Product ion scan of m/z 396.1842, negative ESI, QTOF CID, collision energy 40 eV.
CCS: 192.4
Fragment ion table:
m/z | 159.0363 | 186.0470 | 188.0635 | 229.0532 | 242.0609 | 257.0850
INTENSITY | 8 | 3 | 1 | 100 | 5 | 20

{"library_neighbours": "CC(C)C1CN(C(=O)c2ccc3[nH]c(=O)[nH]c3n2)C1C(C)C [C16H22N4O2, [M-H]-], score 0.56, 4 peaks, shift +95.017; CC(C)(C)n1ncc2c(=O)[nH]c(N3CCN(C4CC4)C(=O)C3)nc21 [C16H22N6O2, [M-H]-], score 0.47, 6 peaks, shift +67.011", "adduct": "[M-H]-", "neutral_mass": "397.1914", "formula": "C21H24FN5O2", "smiles": "c1cc(-n2ncc3c(=O)n(C(C)C(=O)NC4CCCCCC4)cnc32)ccc1F"}
